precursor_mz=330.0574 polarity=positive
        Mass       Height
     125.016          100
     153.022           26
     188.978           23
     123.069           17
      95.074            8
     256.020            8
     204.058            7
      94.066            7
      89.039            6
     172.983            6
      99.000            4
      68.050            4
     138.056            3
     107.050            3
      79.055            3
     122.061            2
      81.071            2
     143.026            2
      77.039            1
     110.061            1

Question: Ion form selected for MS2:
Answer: [M+H]+
Question: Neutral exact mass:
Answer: 329.0489
Question: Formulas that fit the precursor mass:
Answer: C14H16ClNO4S (+3.9 ppm), C12H18ClF2NOS2 (+4.5 ppm), C9H10F3N3O7 (+9.2 ppm), C14H13F2NO4S (-9.8 ppm); 85 CHNOPSFCl formulas within 10 ppm
Question: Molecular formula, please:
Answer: C14H16ClNO4S
Question: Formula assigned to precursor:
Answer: C14H17ClNO4S+
Question: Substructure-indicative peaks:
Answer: 125.016 = chlorobenzyl
Question: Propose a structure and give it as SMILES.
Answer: Cc1ccc(Cl)c(S(=O)(=O)N2C3CCC2C(C(=O)O)C3)c1
Question: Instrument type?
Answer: Bruker timsTOF Pro 2
Question: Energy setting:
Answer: 40 eV
Question: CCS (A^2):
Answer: 163.2
